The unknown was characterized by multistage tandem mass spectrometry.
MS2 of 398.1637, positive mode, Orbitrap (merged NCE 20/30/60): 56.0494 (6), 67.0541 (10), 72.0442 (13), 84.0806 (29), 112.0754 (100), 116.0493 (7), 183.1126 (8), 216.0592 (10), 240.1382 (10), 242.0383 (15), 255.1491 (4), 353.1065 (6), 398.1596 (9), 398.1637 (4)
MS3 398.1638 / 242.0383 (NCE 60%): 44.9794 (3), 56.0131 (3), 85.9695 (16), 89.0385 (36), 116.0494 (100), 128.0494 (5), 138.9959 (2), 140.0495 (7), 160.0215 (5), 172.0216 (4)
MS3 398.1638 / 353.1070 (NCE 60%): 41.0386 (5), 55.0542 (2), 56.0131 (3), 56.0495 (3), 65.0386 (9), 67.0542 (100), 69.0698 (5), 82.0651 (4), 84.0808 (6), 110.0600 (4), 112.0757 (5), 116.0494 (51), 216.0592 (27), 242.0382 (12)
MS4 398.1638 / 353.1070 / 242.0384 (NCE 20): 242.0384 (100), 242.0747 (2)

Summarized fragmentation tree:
C20H24N5O2S+, minus C8H16N2O gives C12H8N3OS+
C20H24N5O2S+, minus C2H7N gives C18H17N4O2S+, minus C6H9NO gives C12H8N3OS+
ADDUCT	[M+H]+
FORMULA	C20H23N5O2S
SMILES	CN(C)C(=O)N1CCC(C(=O)Nc2ncc(Cc3ccc(C#N)cc3)s2)CC1
